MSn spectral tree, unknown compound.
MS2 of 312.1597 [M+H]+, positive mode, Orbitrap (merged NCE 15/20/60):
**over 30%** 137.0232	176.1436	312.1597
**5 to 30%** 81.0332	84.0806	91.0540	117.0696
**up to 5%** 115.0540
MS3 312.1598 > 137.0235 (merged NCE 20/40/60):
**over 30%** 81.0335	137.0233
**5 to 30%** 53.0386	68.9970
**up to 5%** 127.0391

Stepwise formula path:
C19H22NO3+ -(C12H17N)-> C7H5O3+
1. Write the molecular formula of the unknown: C19H21NO3
2. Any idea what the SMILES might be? O=C(c1ccc(O)cc1O)N1CCCCC1Cc1ccccc1
